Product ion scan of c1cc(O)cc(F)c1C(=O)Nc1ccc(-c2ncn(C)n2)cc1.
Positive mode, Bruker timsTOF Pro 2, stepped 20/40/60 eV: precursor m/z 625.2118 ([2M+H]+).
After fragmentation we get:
m/z	Abundance	Annotation
139.0184	6	C7H4FO2+
173.0823	3	C9H9N4+
175.0985	12
313.1097	100	C16H14FN4O2+
Collision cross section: 254.2
